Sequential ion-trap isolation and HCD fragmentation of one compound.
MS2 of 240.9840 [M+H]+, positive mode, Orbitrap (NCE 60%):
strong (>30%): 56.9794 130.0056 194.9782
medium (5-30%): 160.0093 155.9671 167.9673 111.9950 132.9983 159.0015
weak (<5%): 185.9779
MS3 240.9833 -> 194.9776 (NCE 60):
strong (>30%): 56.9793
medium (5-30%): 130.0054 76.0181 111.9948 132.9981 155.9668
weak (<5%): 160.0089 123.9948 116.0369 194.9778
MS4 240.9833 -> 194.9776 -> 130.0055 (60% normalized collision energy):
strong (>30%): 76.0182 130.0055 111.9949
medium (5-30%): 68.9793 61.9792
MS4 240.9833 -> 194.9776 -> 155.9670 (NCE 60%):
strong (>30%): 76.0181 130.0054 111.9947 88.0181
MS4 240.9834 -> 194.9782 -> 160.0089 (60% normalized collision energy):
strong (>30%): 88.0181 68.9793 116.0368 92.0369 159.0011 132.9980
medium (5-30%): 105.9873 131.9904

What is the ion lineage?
C9H6ClN2O2S+ -(CH2O2)-> C8H4ClN2S+ -(C2HN)-> C6H3ClNS+
C9H6ClN2O2S+ -(CH2O2)-> C8H4ClN2S+ -(Cl)-> C8H4N2S+
Formula	C9H5ClN2O2S
Smiles	O=C(O)c1csc(-c2ncccc2Cl)n1
